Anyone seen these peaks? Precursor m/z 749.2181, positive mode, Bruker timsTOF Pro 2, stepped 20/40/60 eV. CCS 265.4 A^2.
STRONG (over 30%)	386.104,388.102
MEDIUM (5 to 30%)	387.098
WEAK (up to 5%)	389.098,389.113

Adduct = [2M+Na]+
Formula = C18H19ClFN3O2
